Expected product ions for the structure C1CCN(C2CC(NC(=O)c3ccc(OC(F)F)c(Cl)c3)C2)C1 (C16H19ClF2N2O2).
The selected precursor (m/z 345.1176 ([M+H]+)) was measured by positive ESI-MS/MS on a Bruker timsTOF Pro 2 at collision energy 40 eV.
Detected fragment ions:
124.113 (62, C8H14N+), 154.990 (28, C7H4ClO2+), 204.987 (100, C8H4ClF2O2+), 345.118 (7, C16H20ClF2N2O2+)
CCS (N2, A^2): 182.4
